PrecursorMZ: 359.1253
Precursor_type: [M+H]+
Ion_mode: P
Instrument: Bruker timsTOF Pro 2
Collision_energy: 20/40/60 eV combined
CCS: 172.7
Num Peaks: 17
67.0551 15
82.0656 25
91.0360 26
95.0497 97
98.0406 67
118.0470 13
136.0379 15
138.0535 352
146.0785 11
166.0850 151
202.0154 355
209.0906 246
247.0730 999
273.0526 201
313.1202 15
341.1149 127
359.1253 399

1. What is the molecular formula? C13H21F3N2O4S
2. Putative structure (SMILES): CN(C)S(=O)(=O)C1CN(C(=O)C(O)C2CCC2)CC1C(F)(F)F
